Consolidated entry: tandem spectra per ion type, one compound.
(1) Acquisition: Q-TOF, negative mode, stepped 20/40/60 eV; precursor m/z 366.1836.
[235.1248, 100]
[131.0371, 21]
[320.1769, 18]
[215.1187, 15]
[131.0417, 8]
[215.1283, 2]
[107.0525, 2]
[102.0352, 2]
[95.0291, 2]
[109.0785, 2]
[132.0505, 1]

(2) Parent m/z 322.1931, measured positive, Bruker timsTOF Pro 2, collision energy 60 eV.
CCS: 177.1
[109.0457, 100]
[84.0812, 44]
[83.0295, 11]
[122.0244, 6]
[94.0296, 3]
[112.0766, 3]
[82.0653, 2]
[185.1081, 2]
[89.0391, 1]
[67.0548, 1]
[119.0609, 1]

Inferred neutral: 321.1854 from 366.1836 as [M+HCOO]-; 321.1858 from 322.1931 as [M+H]+
- Molecular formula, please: C17H24FN3O2
- Fragment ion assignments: from the [M+HCOO]- precursor, 320.1769 C17H23FN3O2-, 235.1248 C13H16FN2O-, 215.1187 C13H15N2O-
- Candidate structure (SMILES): O=C(NC(C)C)N1CCCC(C(=O)NCc2ccccc2F)C1
